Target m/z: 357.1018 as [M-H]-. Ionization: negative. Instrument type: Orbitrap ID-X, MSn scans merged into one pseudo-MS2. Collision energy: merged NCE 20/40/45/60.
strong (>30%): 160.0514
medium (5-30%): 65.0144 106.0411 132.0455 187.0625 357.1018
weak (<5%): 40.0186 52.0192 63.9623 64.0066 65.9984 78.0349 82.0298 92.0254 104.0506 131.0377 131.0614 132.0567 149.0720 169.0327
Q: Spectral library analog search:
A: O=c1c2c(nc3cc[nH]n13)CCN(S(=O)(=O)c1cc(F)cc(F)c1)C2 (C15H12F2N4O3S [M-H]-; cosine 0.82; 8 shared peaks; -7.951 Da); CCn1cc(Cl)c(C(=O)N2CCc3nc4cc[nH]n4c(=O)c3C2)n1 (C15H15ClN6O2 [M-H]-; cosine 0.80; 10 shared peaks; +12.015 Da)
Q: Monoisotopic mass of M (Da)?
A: 358.1100
Q: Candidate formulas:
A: C17H18N4O3S (-2.5 ppm), C10H20F5N2O4P (+2.8 ppm), C17H15F5N2O (-3.8 ppm); 50 CHNOPSFCl formulas within 5 ppm
Q: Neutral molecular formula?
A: C17H18N4O3S
Q: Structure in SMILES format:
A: CCc1ccccc1S(=O)(=O)N1CCc2nc3cc[nH]n3c(=O)c2C1
Q: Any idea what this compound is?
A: 7-[(2-ethylphenyl)sulfonyl]-5,6,7,8-tetrahydropyrazolo[1,5-a]pyrido[4,3-d]pyrimidin-9(1H)-one
